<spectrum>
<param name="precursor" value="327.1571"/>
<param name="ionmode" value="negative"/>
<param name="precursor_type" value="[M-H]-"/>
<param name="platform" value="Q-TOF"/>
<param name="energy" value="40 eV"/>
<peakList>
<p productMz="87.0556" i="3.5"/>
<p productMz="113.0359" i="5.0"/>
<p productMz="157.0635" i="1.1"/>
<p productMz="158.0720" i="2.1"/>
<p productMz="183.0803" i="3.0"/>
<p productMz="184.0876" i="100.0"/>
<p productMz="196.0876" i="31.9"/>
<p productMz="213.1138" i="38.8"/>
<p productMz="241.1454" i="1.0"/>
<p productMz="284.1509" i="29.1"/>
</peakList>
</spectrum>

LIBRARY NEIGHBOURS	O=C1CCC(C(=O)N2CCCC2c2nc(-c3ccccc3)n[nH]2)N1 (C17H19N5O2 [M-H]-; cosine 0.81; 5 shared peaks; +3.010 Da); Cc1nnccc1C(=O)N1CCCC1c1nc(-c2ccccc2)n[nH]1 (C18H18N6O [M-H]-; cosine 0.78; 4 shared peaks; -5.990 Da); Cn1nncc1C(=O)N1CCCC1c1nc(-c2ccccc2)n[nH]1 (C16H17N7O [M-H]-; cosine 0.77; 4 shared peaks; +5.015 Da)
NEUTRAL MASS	328.1648
FORMULA	C16H20N6O2
SMILES	CC(NC(N)=O)C(=O)N1CCCC1c1nc(-c2ccccc2)n[nH]1
